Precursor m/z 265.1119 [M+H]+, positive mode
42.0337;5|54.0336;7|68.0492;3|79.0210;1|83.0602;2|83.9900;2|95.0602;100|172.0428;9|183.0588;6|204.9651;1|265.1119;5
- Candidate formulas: C12H22ClO2P (+0.1 ppm), C12H16N4OS (+0.5 ppm), C10H18FN2O3P (+2.7 ppm), C7H11F3N8 (-4.7 ppm); 9 CHNOPSFCl formulas within 5 ppm
- What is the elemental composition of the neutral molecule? C12H16N4OS
- Label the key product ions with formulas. 183.0588 C8H11N2OS+; 95.0602 C5H7N2+; 42.0337 C2H4N+
- Which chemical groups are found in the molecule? amide; pyrazole; thiazole
- Which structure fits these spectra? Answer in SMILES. CC(C)c1nc(C(=O)NCc2cnn(C)c2)cs1
- Instrument: Orbitrap ID-X
- Energy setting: merged NCE 20/30/60
